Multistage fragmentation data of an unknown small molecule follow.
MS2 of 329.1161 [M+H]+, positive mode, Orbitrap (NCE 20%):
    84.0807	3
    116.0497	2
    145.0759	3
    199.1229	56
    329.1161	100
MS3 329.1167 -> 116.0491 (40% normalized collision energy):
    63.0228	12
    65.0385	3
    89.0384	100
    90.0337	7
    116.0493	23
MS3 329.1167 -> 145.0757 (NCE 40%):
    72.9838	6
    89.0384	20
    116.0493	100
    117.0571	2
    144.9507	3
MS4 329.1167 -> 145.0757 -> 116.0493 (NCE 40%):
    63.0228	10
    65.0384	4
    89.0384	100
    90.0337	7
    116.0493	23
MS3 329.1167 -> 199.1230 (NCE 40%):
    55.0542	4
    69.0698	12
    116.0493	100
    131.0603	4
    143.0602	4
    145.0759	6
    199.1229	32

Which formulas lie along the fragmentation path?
C17H18ClN4O+ -(C9H12ClN3O)-> C8H6N+
C17H18ClN4O+ -(C8H9ClN2O)-> C9H9N2+ -(CH3N)-> C8H6N+
C17H18ClN4O+ -(C4H3ClN2O)-> C13H15N2+
- Anyone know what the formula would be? C17H17ClN4O
- Structure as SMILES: N#Cc1cccc(CN2CCC(Oc3ncc(Cl)cn3)CC2)c1
